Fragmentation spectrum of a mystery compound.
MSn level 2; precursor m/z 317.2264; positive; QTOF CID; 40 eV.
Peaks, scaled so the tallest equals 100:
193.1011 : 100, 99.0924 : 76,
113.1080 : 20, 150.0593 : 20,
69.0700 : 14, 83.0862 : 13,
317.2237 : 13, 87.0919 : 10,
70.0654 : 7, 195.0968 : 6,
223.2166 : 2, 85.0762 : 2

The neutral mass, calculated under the [M+H]+ assumption, is 317.2264 - 1.0073 = 316.2191 Da.
Mass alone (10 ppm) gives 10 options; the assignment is C16H32N2O2S, error +2.1 ppm, RDBE 2.
Observed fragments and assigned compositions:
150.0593 C5H12NO2S+, loss of C11H21N
113.1080 C6H13N2+, loss of C10H20O2S
99.0924 C5H11N2+, loss of C11H22O2S
87.0919 C4H11N2+, loss of C12H22O2S
83.0862 C6H11+, loss of C10H22N2O2S
70.0654 C4H8N+, loss of C12H25NO2S
69.0700 C5H9+, loss of C11H24N2O2S
Give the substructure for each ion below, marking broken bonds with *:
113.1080 *CCN1CCN(*)CC1
99.0924 *CN1CCN(*)CC1
87.0919 *N1CCN(*)CC1
Verdict: CC(C)C1CCC(N2CCN(CCS(C)(=O)=O)CC2)CC1 (formula C16H32N2O2S).
